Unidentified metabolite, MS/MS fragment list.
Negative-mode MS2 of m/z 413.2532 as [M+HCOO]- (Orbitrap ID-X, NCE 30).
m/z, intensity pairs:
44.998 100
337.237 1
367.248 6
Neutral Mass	368.2563
Precursor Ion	C22H37O7-
Fragments	367.248 C21H35O5-
Neutral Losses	CH2O2 (formic acid from the adduct) to 367.248
Formula	C21H36O5
Rdbe	4
Class	Steroids and steroid derivatives / Hydroxysteroids
Groups	alcohol, steroid-type tetracycle
Name	Cortol
Smiles	CC12CCC(O)CC1CCC1C2C(O)CC2(C)C1CCC2(O)C(O)CO
